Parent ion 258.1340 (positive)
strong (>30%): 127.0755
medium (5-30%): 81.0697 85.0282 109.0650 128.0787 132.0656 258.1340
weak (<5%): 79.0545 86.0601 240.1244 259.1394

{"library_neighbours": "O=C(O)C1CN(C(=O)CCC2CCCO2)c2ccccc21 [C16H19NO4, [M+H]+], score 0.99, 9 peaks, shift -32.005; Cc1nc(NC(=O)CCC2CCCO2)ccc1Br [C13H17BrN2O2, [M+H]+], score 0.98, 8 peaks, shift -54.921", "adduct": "[M+H]+", "formula": "C12H19NO5", "fragments": "132.0656 C5H10NO3+, 127.0755 C7H11O2+, 85.0282 C4H5O2+", "smiles": "O=C(O)C1COCCN1C(=O)CCC1CCCO1", "instrument": "Bruker timsTOF Pro 2", "collision_energy": "20 eV", "ccs": "155.9"}
